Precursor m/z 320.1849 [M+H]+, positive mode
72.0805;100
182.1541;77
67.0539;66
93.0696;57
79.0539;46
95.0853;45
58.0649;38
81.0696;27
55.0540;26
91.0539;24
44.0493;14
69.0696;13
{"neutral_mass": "319.1784", "formula": "C18H25NO4", "precursor_ion": "C18H26NO4+", "fragments": "182.1541 C11H20NO+, 95.0853 C7H11+, 93.0696 C7H9+, 81.0696 C6H9+, 79.0539 C6H7+, 72.0805 C4H10N+, 67.0539 C5H7+, 58.0649 C3H8N+", "smiles": "C12(CCCN(CCOc3ccccc3C(=O)O)C1)CCOCC2", "instrument": "Orbitrap ID-X", "collision_energy": "60% (normalized)"}
